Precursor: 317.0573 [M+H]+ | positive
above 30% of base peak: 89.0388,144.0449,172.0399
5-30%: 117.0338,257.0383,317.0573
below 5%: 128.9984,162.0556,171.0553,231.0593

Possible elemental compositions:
C8H17N2O7PS (+1.9 ppm), C13H11F3N2O2S (+2.2 ppm), C11H14ClN4O3P (+2.6 ppm), C11H22ClO2PS2 (+4.1 ppm), C8H14FN2O8P (+9.0 ppm); 85 CHNOPSFCl formulas within 10 ppm
Neutral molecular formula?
C13H11F3N2O2S
Label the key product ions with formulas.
257.0383 C13H9N2O2S+, 144.0449 C9H6NO+
Elucidated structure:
O=C(NCCSC(F)(F)F)c1cc2ccccc2c(=O)[nH]1
Which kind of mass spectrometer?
Bruker timsTOF Pro 2
Energy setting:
20/40/60 eV combined
Collision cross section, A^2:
166.9
